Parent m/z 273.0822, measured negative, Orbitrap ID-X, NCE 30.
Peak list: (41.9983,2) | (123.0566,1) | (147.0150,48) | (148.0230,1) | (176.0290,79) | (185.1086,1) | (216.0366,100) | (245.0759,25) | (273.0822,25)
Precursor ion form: [M-H]-
From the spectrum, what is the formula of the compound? C13H14N4OS
Inferred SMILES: O=C(Nc1snnc1-c1ccccc1)C1CCCN1
